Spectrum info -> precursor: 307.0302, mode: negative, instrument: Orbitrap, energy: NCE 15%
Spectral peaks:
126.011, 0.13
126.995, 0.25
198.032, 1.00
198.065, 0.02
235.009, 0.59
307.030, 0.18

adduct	[M-H]-
formula	C14H13ClN2O2S
smiles	c1cc(OC(C)C(=O)NN=Cc2ccsc2)ccc1Cl
